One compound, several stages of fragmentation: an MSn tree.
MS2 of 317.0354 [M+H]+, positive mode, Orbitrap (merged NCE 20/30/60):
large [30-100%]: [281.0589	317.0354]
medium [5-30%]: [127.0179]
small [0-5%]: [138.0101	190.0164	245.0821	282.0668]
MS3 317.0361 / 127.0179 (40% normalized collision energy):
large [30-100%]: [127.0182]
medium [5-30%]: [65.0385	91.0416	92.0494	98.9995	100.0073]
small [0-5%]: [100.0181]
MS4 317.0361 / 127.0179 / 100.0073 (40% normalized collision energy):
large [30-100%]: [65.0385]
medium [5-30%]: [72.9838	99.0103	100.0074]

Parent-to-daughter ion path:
C15H11Cl2N4+, minus C9H5ClN3 gives C6H6ClN+, minus CHN gives C5H5Cl+
Question: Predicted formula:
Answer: C15H10Cl2N4
Question: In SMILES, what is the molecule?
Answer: Clc1cccc(Nc2nccc(-c3ccnc(Cl)c3)n2)c1
